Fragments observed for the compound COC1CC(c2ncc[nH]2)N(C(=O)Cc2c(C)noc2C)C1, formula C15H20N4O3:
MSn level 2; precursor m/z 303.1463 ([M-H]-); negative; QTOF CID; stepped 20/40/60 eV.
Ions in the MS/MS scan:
303.144: 5
271.120: 17
166.098: 100
136.040: 14
134.073: 67
132.057: 11
117.047: 9
107.062: 38
106.054: 2
105.047: 3
92.026: 11
67.020: 3
Ion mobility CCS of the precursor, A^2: 171.5
